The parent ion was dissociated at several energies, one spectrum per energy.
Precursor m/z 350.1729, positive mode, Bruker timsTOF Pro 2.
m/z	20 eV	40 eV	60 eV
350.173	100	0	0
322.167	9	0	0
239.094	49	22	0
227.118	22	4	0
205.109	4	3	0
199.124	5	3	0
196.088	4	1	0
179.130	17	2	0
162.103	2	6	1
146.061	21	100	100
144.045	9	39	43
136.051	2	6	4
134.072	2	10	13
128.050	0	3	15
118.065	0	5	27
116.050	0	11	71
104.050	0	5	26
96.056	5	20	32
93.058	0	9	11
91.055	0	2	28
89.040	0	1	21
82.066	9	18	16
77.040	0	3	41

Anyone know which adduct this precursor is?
[M+H]+
Neutral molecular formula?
C18H19N7O
Please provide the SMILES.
O=C(c1cn(-c2ccccc2)nn1)N1CCC(Nc2cccnn2)CC1
